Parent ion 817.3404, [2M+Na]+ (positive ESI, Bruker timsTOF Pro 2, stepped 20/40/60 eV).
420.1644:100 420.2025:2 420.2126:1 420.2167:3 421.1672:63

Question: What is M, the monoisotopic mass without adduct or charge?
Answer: 397.1750
Question: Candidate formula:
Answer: C20H23N5O4
Question: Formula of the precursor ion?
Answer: C40H46N10NaO8+
Question: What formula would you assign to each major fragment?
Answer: 420.1644 C20H23N5NaO4+
